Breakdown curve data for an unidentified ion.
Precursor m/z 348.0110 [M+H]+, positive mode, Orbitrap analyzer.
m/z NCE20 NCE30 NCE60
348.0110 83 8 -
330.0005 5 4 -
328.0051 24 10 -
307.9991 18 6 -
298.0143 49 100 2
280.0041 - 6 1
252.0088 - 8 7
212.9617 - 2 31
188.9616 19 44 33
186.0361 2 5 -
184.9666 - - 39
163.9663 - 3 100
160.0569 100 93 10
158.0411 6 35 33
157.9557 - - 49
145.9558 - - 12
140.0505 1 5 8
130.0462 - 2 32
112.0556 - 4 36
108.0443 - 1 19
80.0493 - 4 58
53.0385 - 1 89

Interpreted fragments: 328.0051 C13H9Cl2FN3O2+, 307.9991 C13H8Cl2N3O2+, 298.0143 C12H10Cl2N3O2+, 188.9616 C6H3Cl2N2O+, 160.0569 C7H8F2NO+, 158.0411 C7H6F2NO+, 145.9558 C5H2Cl2N+, 130.0462 C6H6F2N+. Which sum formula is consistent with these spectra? C13H9Cl2F2N3O2. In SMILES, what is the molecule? c1(Cl)cnc(NC(=O)c2oc(C3CC3)nc2C(F)F)c(Cl)c1.
